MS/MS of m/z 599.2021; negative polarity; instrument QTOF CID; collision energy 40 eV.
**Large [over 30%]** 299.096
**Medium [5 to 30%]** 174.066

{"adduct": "[2M-H]-", "formula": "C15H16N4OS", "groups": "amide; benzene ring; imidazole; thiazole", "smiles": "CCc1ncc(CN(C)C(=O)c2ccc3[nH]cnc3c2)s1"}
